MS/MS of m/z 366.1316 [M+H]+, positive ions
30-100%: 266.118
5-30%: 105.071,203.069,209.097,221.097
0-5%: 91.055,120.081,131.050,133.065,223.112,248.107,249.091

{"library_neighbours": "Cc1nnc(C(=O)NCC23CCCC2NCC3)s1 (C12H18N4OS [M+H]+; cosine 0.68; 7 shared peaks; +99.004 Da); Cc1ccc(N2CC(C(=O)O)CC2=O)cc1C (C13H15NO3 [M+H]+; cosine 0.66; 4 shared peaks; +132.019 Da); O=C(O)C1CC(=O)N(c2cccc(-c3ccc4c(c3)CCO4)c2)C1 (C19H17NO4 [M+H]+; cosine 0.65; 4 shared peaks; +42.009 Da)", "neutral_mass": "365.1239", "formula": "C19H18F3NO3", "smiles": "O=C(NCc1cccc(COCC(F)(F)F)c1)C1COc2ccccc21", "instrument": "Bruker timsTOF Pro 2", "collision_energy": "20 eV", "ccs": "178.8"}
